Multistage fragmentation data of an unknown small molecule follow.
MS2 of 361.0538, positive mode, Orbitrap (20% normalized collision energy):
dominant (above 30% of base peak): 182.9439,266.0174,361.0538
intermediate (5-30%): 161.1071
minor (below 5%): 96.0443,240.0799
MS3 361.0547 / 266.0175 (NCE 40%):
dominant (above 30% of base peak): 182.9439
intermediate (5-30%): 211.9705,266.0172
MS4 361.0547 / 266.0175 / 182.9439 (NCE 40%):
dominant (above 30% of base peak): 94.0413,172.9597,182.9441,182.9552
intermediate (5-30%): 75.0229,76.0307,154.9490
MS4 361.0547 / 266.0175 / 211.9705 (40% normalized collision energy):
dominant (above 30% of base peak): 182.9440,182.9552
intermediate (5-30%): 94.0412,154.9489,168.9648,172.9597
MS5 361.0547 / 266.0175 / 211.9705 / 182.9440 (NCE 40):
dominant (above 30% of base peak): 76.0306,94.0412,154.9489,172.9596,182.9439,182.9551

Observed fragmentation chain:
C17H18BrN2O2+, minus C5H5NO gives C12H13BrNO+, minus C5H9N gives C7H4BrO+
C17H18BrN2O2+, minus C5H5NO gives C12H13BrNO+, minus C4H6 gives C8H7BrNO+, minus CH3N gives C7H4BrO+
ADDUCT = [M+H]+
FORMULA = C17H17BrN2O2
SMILES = C(=O)(c1ccccc1Br)N1CCC(COc2ccccn2)C1
